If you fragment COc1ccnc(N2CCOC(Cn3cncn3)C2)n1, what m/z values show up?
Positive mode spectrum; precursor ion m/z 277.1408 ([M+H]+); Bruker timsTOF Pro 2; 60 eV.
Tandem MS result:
[69.045,4%]
[81.045,19%]
[82.029,20%]
[83.025,6%]
[83.061,24%]
[93.045,18%]
[94.017,6%]
[94.043,9%]
[95.061,13%]
[96.045,7%]
[108.053,8%]
[109.040,100%]
[120.056,8%]
[121.064,5%]
[136.051,16%]
[138.067,9%]
[148.051,6%]
[150.067,17%]
[152.082,13%]
[164.082,9%]
CCS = 158.1
